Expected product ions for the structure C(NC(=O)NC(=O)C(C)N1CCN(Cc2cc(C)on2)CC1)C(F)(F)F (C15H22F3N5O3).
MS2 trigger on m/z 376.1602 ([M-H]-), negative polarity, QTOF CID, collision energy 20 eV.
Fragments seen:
high, > 30 %: m/z 156.1144 [C7H14N3O-] / 251.1513 [C12H19N4O2-] / 356.1546 [C15H20F2N5O3-] / 376.1606 [C15H21F3N5O3-]
mid, 5–30 %: m/z 82.0306 / 261.1168 [C10H15F2N4O2-] / 281.1241 [C10H16F3N4O2-]
Collision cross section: 191.5
